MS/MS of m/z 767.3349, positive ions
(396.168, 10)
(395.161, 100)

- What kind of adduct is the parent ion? [2M+Na]+
- What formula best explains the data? C20H25ClN4O
- Rings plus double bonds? 10
- Instrument: Bruker timsTOF Pro 2
- Which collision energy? 60 eV
- Collision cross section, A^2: 265.8
